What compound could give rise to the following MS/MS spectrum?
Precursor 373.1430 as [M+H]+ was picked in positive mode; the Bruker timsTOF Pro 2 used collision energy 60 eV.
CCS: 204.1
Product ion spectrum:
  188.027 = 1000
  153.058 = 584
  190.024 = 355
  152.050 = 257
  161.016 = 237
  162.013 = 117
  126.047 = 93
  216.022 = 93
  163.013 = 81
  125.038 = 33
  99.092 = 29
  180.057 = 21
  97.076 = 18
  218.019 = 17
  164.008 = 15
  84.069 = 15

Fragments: 216.022 C12H7ClNO+, 188.027 C11H7ClN+, 153.058 C11H7N+, 152.050 C11H6N+
Formula: C19H21ClN4O2
Rdbe: 11
Groups: amide; tertiary amine; benzene ring; pyridine; piperazine; aryl chloride
Smiles: CNC(=O)CN1CCN(C(=O)c2cncc(-c3ccc(Cl)cc3)c2)CC1
